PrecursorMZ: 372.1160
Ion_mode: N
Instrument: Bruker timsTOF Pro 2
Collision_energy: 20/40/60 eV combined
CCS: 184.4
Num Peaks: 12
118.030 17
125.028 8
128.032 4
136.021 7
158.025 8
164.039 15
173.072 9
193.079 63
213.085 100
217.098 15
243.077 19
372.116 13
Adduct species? [M-H]-. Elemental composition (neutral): C19H17F2N3O3. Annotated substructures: amide; benzene ring; aryl fluoride. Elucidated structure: CCN(CC(=O)Nc1c(F)cccc1F)C(=O)Cc1noc2ccccc12.
